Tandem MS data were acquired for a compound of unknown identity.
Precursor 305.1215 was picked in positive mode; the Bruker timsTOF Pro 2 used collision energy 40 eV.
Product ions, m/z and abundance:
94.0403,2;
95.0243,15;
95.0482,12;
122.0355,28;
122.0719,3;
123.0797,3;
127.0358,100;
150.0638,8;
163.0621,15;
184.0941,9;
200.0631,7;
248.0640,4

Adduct [M+H]+ -> M = 305.1215 - 1.0073 = 304.1142 Da
Accurate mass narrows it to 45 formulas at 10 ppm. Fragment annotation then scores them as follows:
C10H12N10O2 -0.8 ppm, 86%
C12H15F3N4O2 -1.6 ppm, 91%
C15H14F2N4O +2.2 ppm, 96%
C9H16N6O6 +3.6 ppm, 89%
C12H18F2N4OS -8.9 ppm, 91%
Scoring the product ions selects C15H14F2N4O (mass error +2.2 ppm, RDBE 10).
Fragment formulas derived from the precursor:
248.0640 C12H8F2N3O+, loss of C3H7N
184.0941 C10H12F2N+, loss of C5H3N3O
163.0621 C7H7N4O+, loss of C8H8F2
127.0358 C7H5F2+, loss of C8H10N4O
122.0355 C5H4N3O+, loss of C10H11F2N
Everything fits Nc1ncncc1C(=O)N(Cc1c(F)cccc1F)C1CC1, a C15H14F2N4O molecule.
